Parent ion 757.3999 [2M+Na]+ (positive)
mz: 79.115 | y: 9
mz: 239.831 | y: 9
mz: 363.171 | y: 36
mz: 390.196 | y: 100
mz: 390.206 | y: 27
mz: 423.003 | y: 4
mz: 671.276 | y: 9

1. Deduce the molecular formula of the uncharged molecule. C22H26FN3O
2. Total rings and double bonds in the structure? 11
3. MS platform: Bruker timsTOF Pro 2
4. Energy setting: 60 eV
5. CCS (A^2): 264.9
